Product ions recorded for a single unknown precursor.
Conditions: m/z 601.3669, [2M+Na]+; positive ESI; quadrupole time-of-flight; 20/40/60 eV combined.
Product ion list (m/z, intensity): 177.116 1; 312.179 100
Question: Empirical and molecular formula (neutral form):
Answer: C15H23N5O
Question: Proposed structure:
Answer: CC(C)c1nnc(CNC(=O)c2cccn2C(C)C)n1C
Question: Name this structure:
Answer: N-{[4-methyl-5-(propan-2-yl)-4H-1,2,4-triazol-3-yl]methyl}-1-(propan-2-yl)-1H-pyrrole-2-carboxamide
